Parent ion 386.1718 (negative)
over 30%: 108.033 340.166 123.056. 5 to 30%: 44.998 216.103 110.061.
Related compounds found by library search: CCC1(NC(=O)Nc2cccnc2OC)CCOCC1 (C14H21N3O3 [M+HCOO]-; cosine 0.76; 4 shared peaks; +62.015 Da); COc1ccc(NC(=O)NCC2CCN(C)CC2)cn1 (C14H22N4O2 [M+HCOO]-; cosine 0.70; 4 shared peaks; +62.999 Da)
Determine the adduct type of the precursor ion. [M+HCOO]-
Molecular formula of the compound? C19H23N3O3
Precursor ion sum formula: C20H24N3O5-
Molecular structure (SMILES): COc1ccc(NC(=O)NC(CC2CCOC2)c2ccccc2)cn1
Which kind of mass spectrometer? Orbitrap ID-X, MSn scans merged into one pseudo-MS2
Energy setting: stepped or merged NCE 15/20/40/60
